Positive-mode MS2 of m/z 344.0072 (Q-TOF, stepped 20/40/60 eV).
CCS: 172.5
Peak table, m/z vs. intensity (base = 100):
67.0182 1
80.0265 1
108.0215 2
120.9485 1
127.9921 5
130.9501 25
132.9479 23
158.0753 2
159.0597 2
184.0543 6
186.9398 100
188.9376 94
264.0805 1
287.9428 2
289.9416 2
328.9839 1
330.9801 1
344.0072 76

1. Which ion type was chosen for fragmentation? [M+H]+
2. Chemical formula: C12H14BrN3O2S
3. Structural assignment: Cc1cc(Br)oc1C(=O)Nc1nnc(C(C)(C)C)s1
